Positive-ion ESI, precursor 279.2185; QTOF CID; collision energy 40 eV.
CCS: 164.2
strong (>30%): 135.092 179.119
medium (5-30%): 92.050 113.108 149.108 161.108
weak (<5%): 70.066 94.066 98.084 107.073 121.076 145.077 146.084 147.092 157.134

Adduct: [M+H]+
Formula: C15H26N4O
Smiles: C1CN(CC(O)CN(C)c2cc(C)ccn2)CCN1C
Name: 1-[methyl(4-methylpyridin-2-yl)amino]-3-(4-methylpiperazin-1-yl)propan-2-ol
